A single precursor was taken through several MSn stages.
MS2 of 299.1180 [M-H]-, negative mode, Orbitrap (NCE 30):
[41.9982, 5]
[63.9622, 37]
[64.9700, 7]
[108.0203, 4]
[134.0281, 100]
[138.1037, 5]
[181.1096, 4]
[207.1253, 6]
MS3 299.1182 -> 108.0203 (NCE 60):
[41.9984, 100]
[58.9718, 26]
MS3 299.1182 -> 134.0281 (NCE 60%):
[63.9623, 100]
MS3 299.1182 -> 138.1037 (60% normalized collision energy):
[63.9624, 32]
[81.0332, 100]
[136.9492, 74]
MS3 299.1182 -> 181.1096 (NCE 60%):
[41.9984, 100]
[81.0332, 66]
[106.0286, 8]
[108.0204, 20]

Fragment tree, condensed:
C12H19N4O3S- -(C8H17NO2S)-> C4H2N3O-
C12H19N4O3S- -(C8H11N3O)-> C4H8NO2S-
C12H19N4O3S- -(C5H7NO3S)-> C7H12N3-
C12H19N4O3S- -(C4H6O2S)-> C8H13N4O-
FORMULA	C12H20N4O3S
SMILES	CC(C)(C)n1cc(NC(=O)N2CCS(=O)(=O)CC2)cn1
